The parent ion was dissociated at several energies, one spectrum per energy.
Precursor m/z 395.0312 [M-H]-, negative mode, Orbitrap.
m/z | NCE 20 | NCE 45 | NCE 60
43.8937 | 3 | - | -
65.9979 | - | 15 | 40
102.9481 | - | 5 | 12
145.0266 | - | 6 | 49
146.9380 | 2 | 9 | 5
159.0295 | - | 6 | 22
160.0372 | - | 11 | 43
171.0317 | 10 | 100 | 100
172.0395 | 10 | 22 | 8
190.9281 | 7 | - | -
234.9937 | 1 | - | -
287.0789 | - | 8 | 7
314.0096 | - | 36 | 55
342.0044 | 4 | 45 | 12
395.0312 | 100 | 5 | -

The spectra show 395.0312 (C17H10F3N2O4S-) as the strongest signal at low energy, with 171.0317 (C10H5NO2-) taking its place at high energy.
fragments: 342.0044 C17H6F2NO3S-, 172.0395 C10H6NO2-, 171.0317 C10H5NO2-, 160.0372 C7H5F3N-, 145.0266 C7H4F3-, 65.9979 C3NO-
formula: C17H11F3N2O4S
smiles: O=S(=O)(Nc1cccc(C(F)(F)F)c1)c1ccc2c(c1)-c1oncc1CO2
